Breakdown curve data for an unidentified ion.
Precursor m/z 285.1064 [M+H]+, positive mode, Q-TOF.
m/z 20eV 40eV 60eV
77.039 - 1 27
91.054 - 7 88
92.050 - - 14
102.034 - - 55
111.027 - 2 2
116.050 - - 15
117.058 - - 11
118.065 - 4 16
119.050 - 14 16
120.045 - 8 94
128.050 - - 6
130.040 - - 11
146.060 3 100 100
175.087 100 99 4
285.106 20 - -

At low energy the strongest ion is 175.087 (C10H11N2O+), but at high energy 146.060 (C9H8NO+) outgrows it.
FRAGMENTS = 175.087 C10H11N2O+; 146.060 C9H8NO+; 130.040 C9H6O+; 120.045 C7H6NO+; 119.050 C8H7O+; 118.065 C8H8N+; 117.058 C8H7N+; 116.050 C8H6N+
FORMULA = C16H16N2OS
SMILES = N#Cc1ccccc1OCCN1CCc2sccc2C1
